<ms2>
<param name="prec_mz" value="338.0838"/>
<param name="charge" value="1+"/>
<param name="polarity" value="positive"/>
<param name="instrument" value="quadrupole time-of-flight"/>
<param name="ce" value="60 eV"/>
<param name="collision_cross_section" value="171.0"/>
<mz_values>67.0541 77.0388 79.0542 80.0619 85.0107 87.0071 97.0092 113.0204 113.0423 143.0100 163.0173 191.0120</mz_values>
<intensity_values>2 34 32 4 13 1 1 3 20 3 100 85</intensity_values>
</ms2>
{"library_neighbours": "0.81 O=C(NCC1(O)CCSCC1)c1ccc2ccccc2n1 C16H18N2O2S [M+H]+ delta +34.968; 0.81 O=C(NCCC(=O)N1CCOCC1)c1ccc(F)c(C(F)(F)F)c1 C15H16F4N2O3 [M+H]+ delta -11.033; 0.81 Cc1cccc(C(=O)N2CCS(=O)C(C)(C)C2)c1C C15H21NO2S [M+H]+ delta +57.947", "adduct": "[M+H]+", "formula": "C14H15F4NO2S", "precursor_ion": "C14H16F4NO2S+", "fragments": "191.0120 C8H3F4O+, 113.0423 C6H9S+, 85.0107 C4H5S+, 80.0619 C6H8+, 79.0542 C6H7+, 77.0388 C6H5+", "smiles": "FC(F)(F)c1cccc(C(=O)NCC2(O)CCSCC2)c1F"}
